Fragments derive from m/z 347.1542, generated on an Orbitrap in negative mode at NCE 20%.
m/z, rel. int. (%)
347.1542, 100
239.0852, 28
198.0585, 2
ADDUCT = [M-H]-
FORMULA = C17H24N4O2S
FRAGMENTS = 239.0852 C11H15N2O2S-
SMILES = Cc1ccc(S(=O)(=O)NC2CC(Cn3cccn3)C2)cc1N(C)C
